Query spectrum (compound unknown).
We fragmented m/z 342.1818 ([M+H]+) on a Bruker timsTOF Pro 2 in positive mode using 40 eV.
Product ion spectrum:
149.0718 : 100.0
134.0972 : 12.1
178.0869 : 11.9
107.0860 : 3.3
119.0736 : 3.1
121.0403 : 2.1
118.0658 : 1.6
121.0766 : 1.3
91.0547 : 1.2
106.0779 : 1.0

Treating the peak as [M+H]+ leaves a neutral of 342.1818 - 1.0073 = 341.1745 Da.
Mass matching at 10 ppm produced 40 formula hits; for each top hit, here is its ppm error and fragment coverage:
C16H24FN3O4 -1.6 ppm, 100%
C19H23N3O3 +1.7 ppm, 100%
C13H24N7O2P +4.7 ppm, 100%
Tie-break: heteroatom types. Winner C19H23N3O3 (+1.7 ppm, RDBE 10); runner-up C16H24FN3O4 needs more element kinds.
Assigned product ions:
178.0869 C10H12NO2+, loss of C9H12N2O
149.0718 C8H9N2O+, loss of C11H15NO2
134.0972 C9H12N+, loss of C10H12N2O3
119.0736 C8H9N+, loss of C11H15N2O3
Fragment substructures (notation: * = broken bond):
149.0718 *C(=O)c1cnn2c1CCCC2
134.0972 *CCN(*)c1ccccc1C
119.0736 *CN(*)c1ccccc1C
Formula C19H23N3O3 - structure COC(=O)CCN(C(=O)c1cnn2c1CCCC2)c1ccccc1C.
